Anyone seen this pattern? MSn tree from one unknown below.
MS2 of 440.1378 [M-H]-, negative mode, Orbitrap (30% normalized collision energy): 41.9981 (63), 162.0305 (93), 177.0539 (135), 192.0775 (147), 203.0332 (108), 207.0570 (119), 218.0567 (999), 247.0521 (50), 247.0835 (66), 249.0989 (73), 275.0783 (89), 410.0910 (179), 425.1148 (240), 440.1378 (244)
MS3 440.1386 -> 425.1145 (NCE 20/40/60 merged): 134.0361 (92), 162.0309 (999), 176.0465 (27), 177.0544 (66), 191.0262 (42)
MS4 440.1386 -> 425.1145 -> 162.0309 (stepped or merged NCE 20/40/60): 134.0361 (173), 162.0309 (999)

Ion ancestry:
C21H19FN5O5- -(CH3)-> C20H16FN5O5-
From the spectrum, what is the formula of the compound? C21H20FN5O5
Connectivity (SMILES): COc1cc2nc(NC(=O)CN3C(=O)NC(C)(c4ccc(F)cc4)C3=O)[nH]c2cc1OC
